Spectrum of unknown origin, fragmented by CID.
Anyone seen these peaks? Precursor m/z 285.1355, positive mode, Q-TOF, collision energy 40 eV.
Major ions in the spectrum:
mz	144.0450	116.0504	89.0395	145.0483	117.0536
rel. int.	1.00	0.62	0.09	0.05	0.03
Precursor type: [M+H]+
Neutral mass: 284.1273
What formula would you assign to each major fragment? 144.0450 C9H6NO+; 116.0504 C8H6N+; 89.0395 C7H5+
Identify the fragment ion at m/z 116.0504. C8H6N+
Identify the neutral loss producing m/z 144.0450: C6H11N3O
So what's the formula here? C15H16N4O2
Index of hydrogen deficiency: 10
Report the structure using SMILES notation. N#CCc1ccccc1C(=O)N1CCN2C(=O)NCC2C1
